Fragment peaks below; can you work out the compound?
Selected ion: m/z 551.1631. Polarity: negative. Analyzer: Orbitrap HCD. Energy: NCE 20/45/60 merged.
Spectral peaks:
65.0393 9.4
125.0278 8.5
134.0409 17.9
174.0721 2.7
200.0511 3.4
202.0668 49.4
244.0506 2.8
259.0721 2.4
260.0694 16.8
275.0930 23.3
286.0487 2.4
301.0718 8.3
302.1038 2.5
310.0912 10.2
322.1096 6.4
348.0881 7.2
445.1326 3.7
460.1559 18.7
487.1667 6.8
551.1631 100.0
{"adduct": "[M-H]-", "formula": "C30H22F2N6O3", "name": "Merestinib", "smiles": "n1(C)ncc2cc(Oc3ccc(NC(=O)c4ccc(C)n(-c5ccc(F)cc5)c4=O)cc3F)c(-c3cn[nH]c3)cc21"}
